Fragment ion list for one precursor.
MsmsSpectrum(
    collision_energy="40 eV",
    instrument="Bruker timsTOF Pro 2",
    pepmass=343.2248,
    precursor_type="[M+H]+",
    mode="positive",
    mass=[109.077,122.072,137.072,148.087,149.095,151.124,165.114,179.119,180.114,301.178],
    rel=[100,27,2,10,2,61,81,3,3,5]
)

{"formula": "C18H26N6O", "groups": "amide; aniline nitrogen; piperazine; pyrazole", "smiles": "Cc1nn(C(C)C)c(C)c1CC(=O)N1CCN(c2cccnn2)CC1", "name": "2-[3,5-dimethyl-1-(propan-2-yl)-1H-pyrazol-4-yl]-1-[4-(pyridazin-3-yl)piperazin-1-yl]ethan-1-one"}
